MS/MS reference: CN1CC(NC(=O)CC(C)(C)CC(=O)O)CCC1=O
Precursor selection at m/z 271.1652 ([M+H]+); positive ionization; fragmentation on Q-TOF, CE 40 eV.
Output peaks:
112.076 100 C6H10NO+
98.060 27 C5H8NO+
84.081 26 C5H10N+
83.050 25 C5H7O+
129.102 21 C6H13N2O+
73.065 20 C4H9O+
115.076 13 C6H11O2+
97.065 8 C6H9O+
69.070 7 C5H9+
180.102 7 C10H14NO2+
99.044 7 C5H7O2+
70.066 6 C4H8N+
71.050 4 C4H7O+
194.118 4 C11H16NO2+
86.061 3 C4H8NO+
153.102 3 C8H13N2O+
CCS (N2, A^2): 161.6
